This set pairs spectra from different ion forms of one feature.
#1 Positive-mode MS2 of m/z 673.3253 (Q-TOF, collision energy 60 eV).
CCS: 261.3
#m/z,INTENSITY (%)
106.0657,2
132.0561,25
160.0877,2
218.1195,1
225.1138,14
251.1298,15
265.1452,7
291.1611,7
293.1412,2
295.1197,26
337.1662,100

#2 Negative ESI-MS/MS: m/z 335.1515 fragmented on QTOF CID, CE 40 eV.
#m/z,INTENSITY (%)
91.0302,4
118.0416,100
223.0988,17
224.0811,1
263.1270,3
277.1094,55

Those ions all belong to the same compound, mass 336.1590 from 673.3253 as [2M+H]+; 336.1588 from 335.1515 as [M-H]-.
FORMULA: C19H20N4O2
FRAGMENTS: from the [2M+H]+ precursor, 337.1662 C19H21N4O2+; 295.1197 C16H15N4O2+; 251.1298 C15H15N4+; 225.1138 C13H13N4+; 132.0561 C7H6N3+
SMILES: C=CCOC(C)C(=O)Nc1ccc(Cc2nnc3ccccn23)cc1
